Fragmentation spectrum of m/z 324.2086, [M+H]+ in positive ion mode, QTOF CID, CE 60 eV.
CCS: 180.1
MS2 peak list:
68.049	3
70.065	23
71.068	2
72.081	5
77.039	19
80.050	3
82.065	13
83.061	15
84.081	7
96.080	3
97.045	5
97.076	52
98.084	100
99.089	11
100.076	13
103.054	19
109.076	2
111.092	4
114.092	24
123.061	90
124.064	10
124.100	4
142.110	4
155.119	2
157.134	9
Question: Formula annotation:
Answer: C17H26FN3O2
Question: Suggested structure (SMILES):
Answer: Cc1cc(CNC(=O)CN2CCN(CC(C)O)CC2)ccc1F
Question: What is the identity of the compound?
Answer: N-[(4-fluoro-3-methylphenyl)methyl]-2-[4-(2-hydroxypropyl)piperazin-1-yl]acetamide
